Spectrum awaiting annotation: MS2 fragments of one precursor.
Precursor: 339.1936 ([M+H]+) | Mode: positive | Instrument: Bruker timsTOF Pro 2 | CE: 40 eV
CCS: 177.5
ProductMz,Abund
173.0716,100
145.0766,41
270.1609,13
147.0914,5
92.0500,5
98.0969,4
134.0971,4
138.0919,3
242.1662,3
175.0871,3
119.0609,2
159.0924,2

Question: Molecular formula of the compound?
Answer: C18H22N6O
Question: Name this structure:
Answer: 6-methyl-2-({4-[(1H-1,2,3-triazol-1-yl)methyl]piperidin-1-yl}methyl)-4H-pyrido[1,2-a]pyrimidin-4-one
Question: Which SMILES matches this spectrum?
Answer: Cc1cccc2nc(CN3CCC(Cn4ccnn4)CC3)cc(=O)n12
